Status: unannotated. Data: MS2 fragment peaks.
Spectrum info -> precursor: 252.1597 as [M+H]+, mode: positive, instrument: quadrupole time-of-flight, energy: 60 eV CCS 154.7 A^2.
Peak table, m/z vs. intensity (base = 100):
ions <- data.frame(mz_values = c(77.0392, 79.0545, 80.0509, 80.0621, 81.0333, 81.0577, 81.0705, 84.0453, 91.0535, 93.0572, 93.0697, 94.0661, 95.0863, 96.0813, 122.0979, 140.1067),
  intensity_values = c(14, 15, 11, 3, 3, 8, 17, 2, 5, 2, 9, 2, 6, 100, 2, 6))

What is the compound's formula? C14H21NO3
Structure, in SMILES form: O=C(O)CCC1CCCN(C(=O)C2CC=CC2)C1
